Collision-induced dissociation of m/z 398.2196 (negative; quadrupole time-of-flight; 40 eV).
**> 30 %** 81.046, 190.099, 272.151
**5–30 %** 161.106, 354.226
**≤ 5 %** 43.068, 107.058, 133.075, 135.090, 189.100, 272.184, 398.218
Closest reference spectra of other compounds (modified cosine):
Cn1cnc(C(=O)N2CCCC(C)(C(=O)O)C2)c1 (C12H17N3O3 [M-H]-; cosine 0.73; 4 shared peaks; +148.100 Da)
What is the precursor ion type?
[M-H]-
Formula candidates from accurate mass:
C21H29N5O3 (-0.4 ppm), C21H37NO2S2 (+0.8 ppm), C13H33N7O5S (+1.2 ppm), C16H35FN3O5P (-7.4 ppm), C16H27F2N9O (-9.5 ppm); 54 CHNOPSFCl formulas within 10 ppm
Q: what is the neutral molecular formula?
C21H29N5O3
Note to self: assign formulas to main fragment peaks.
272.151 C14H18N5O-; 190.099 C10H12N3O-; 81.046 C4H5N2-
Write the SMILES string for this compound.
Cc1cc(C(=O)N2CCC(n3ncc(C(=O)O)c3C)CC2)nn1C1CCCCC1
